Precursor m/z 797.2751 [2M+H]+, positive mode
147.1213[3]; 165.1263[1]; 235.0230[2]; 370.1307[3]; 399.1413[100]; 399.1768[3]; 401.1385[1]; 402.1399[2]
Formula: C18H26N2O4S2
Precursor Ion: C36H53N4O8S4+
Groups: sulfone; urea; thiophene
Smiles: CS(=O)(=O)c1ccc(CNC(=O)N2CC3(CCC3)C2C2CCOCC2)s1
Instrument: Bruker timsTOF Pro 2
Collision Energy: 20 eV
Ccs: 263.3
